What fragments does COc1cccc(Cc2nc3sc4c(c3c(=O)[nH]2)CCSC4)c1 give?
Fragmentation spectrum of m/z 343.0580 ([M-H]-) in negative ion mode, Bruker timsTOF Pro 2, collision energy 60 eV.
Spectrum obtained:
data = {281.0397: (100, "C15H9N2O2S-"), 131.0377: 40, 253.0443: (14, "C14H9N2OS-"), 280.0315: (11, "C15H8N2O2S-"), 146.0615: 10, 174.9971: (8, "C8H3N2OS-"), 254.0520: (5, "C14H10N2OS-"), 103.0429: 5, 148.9938: (5, "C7H3NOS-"), 294.0474: (4, "C16H10N2O2S-"), 266.0159: (3, "C14H6N2O2S-"), 143.0245: 3}
